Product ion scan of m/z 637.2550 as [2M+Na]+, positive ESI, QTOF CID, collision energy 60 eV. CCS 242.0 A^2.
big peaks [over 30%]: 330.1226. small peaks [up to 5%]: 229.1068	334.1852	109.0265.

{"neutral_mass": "307.1332", "formula": "C15H18FN3O3", "name": "methyl 3-(1-{3-fluoroimidazo[1,2-a]pyridin-2-yl}-N-(propan-2-yl)formamido)propanoate", "smiles": "COC(=O)CCN(C(=O)c1nc2ccccn2c1F)C(C)C"}
